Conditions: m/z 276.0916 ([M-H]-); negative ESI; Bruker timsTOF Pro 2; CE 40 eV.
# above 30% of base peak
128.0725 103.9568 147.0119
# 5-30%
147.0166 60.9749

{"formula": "C11H19NO5S", "smiles": "CC(C)S(=O)(=O)CC(=O)N1CCCC1(C)C(=O)O"}
